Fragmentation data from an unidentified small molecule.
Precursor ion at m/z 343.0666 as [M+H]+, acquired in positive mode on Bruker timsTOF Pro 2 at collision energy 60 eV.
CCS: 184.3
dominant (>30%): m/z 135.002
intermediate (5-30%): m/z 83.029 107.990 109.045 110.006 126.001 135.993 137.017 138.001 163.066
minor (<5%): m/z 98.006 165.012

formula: C16H11FN4O2S
smiles: Cc1ccc(-c2noc(Cn3cnc4sccc4c3=O)n2)cc1F
